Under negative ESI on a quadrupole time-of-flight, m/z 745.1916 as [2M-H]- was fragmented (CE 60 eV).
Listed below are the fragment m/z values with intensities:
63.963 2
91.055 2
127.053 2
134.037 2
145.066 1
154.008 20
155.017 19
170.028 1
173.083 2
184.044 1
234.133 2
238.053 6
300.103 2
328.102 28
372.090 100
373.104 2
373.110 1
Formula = C19H19NO5S
Fragments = 328.102 C18H18NO3S-; 238.053 C11H12NO3S-; 155.017 C7H7O2S-; 154.008 C7H6O2S-
Smiles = O=C(O)c1cccc(CS(=O)(=O)N2CCC3(C2)OCc2ccccc23)c1
